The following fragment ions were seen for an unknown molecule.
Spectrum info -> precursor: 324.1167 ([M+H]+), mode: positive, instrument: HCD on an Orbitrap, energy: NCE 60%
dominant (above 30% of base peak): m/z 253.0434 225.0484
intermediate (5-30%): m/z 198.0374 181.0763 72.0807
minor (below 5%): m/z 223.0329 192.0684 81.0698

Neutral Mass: 323.1092
Precursor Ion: C18H18N3OS+
Formula: C18H17N3OS
Smiles: Nc1c(C(=O)N2CCCC2)sc2nc(-c3ccccc3)ccc12
